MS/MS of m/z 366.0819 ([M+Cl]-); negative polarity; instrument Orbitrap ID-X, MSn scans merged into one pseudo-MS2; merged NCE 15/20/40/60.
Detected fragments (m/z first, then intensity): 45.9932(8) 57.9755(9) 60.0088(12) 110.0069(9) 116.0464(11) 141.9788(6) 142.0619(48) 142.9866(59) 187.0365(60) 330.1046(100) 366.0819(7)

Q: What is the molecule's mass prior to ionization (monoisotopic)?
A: 331.1137
Q: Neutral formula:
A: C12H21N5O2S2
Q: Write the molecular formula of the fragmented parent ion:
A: C12H21ClN5O2S2-
Q: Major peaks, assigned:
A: 330.1046 C12H20N5O2S2-, 187.0365 C7H11N2S2-, 142.9866 C5H5NS2-, 142.0619 C5H8N3O2-, 116.0464 C3H6N3O2-
Q: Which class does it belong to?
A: Organoheterocyclic compounds > Azoles > Thiazoles
Q: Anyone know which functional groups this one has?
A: tertiary amine; nitro; thioether; thiazole
Q: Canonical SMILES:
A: CNC(=C[N+](=O)[O-])NCCSCc1csc(CN(C)C)n1
Q: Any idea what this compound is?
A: Axid Ar
